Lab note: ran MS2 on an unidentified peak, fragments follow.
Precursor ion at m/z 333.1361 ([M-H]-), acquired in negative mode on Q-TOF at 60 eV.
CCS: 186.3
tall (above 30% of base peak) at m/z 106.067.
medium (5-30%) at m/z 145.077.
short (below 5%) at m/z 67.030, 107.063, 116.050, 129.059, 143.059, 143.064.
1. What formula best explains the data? C19H18N4O2
2. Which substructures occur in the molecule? amide, benzene ring, pyrazole
3. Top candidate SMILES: C(=O)(NCc1cccc(-n2cccn2)c1)C(=O)Nc1cccc(C)c1
